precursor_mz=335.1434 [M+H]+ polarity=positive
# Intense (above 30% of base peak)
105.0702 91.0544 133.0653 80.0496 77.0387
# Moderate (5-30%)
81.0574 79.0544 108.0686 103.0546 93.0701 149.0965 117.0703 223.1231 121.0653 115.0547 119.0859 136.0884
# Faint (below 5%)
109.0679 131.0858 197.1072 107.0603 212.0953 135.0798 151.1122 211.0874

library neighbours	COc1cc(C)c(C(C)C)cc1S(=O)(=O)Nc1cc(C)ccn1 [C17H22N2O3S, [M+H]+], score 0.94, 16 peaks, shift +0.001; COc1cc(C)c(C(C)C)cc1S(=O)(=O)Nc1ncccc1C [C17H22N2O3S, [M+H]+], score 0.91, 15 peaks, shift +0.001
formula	C17H22N2O3S
fragments	105.0702 C8H9+, 91.0544 C7H7+, 80.0496 C5H6N+
rdbe	8
smiles	COc1cc(C)c(C(C)C)cc1S(=O)(=O)Nc1cccc(C)n1
instrument	Bruker timsTOF Pro 2
collision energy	60 eV
ccs	180.2
